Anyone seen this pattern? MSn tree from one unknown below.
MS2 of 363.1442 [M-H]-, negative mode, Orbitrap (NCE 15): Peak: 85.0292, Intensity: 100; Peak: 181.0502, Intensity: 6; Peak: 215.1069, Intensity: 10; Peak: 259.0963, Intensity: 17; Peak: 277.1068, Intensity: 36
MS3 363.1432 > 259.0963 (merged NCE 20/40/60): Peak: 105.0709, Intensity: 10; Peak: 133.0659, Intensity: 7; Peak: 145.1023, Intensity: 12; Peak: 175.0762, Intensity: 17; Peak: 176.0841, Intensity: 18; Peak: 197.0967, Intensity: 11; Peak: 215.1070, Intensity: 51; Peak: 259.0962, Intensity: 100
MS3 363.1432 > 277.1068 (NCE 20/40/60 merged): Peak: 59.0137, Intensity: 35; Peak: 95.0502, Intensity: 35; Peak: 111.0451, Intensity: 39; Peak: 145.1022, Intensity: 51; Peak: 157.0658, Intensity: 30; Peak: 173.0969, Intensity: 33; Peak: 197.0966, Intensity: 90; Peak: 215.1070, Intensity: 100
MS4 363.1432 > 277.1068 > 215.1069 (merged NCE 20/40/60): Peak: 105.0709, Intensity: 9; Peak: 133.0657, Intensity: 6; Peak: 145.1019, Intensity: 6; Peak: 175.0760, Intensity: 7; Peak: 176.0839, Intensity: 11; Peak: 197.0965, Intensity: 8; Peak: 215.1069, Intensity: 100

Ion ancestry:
C19H23O7- -(C4H8O3)-> C15H15O4-
C19H23O7- -(C4H6O2)-> C15H17O5- -(CH2O3)-> C14H15O2-
What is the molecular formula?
C19H24O7
In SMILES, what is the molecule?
C=C(C)C(=O)OC1CC(C)(O)C(=O)CC(O)C(C)=CC2OC(=O)C(=C)C21
